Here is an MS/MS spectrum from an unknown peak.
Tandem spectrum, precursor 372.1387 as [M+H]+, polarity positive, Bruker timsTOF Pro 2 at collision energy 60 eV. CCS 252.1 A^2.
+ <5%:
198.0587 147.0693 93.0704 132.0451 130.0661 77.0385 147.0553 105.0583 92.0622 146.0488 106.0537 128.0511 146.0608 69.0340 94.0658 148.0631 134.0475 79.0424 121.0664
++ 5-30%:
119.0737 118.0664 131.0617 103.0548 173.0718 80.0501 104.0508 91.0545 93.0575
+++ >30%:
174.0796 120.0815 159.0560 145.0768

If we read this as [M+H]+, the neutral should be 372.1387 - 1.0073 = 371.1314 Da.
Of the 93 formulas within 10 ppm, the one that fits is C19H21N3O3S (+2.9 ppm, RDBE 11).
Subformula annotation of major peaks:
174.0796 C10H10N2O+, loss of C9H12NO2S
159.0560 C9H7N2O+, loss of C10H15NO2S
145.0768 C9H9N2+, loss of C10H13NO3S
120.0815 C8H10N+, loss of C11H12N2O3S
119.0737 C8H9N+, loss of C11H13N2O3S
Explained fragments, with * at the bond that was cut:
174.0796 *Nc1ccc2nc(C3CC3)oc2c1
159.0560 *c1nc2ccc(NC(*)C)cc2o1
Verdict: N-(4-{1-[(2-cyclopropyl-1,3-benzoxazol-6-yl)amino]ethyl}phenyl)methanesulfonamide, formula C19H21N3O3S, SMILES CC(Nc1ccc2nc(C3CC3)oc2c1)c1ccc(NS(C)(=O)=O)cc1.
